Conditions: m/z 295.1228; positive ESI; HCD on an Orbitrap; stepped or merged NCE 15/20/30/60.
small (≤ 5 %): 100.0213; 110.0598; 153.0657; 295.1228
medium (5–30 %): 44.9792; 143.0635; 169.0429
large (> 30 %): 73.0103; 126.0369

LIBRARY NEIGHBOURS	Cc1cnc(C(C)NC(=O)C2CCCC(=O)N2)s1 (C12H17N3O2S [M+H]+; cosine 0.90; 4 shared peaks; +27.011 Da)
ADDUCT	[M+H]+
FORMULA	C13H18N4O2S
SMILES	CCc1onc(C)c1NC(=O)NC(C)c1ncc(C)s1
